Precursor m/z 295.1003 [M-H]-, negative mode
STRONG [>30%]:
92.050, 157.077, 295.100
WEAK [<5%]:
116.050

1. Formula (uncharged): C16H13FN4O
2. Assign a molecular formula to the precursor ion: C16H12FN4O-
3. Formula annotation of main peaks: 157.077 C10H9N2-
4. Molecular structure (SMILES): c1ccccc1-n1nc(C(=O)Nc2ccc(F)nc2)cc1C
5. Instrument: Bruker timsTOF Pro 2
6. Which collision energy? 20/40/60 eV combined
7. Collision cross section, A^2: 176.0
